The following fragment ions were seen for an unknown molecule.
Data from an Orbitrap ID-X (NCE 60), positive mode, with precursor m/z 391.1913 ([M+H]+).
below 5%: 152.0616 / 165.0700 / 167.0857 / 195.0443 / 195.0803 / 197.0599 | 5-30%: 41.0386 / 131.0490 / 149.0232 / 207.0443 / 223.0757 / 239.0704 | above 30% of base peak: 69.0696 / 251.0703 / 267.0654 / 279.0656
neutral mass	390.1831
precursor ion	C25H27O4+
fragments	279.0656 C17H11O4+; 267.0654 C16H11O4+; 251.0703 C16H11O3+; 223.0757 C15H11O2+; 69.0696 C5H9+
diagnostic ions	69.0696 = prenyl cation
formula	C25H26O4
rdbe	13
class	Isoflavonoids / Isoflav-2-enes
np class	Shikimates and Phenylpropanoids > Isoflavonoids > Isoflavones
groups	phenol; benzene ring; prenyl
smiles	CC(C)=CCc1cc(-c2coc3c(CC=C(C)C)c(O)ccc3c2=O)ccc1O
name	Erysubin f
